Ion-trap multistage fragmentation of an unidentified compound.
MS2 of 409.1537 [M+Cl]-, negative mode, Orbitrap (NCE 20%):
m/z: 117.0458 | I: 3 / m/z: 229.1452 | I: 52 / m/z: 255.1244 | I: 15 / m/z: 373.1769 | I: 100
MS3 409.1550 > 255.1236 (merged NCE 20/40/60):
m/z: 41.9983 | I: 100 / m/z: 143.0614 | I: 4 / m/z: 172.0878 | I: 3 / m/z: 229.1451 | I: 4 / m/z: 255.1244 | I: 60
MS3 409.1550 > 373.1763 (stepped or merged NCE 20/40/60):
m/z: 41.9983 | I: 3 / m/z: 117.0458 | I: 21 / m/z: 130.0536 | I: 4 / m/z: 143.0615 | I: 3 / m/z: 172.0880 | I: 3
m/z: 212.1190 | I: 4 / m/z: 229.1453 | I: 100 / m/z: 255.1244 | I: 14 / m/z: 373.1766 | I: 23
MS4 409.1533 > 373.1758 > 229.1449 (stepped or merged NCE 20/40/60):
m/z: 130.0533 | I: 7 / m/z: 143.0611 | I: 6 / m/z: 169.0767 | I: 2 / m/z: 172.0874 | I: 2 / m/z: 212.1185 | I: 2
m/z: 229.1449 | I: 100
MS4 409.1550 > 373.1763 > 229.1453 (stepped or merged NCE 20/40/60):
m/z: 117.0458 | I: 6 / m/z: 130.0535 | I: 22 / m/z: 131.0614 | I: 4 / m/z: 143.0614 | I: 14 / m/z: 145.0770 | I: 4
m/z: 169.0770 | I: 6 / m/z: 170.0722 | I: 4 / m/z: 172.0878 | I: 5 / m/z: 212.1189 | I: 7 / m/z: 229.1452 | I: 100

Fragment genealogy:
C21H22ClN6O- -(C7H7ClN2)-> C14H15N4O-
C21H22ClN6O- -(ClH)-> C21H21N6O- -(C8H4N2O)-> C13H17N4-
C21H22ClN6O- -(ClH)-> C21H21N6O- -(C8H4N2O)-> C13H17N4-
Q: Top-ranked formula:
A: C21H22N6O
Q: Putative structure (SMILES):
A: CN1CCC(NC(=O)Nc2ccc(C#N)cc2)CC1c1nc2ccccc2[nH]1
Q: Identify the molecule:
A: Glasdegib
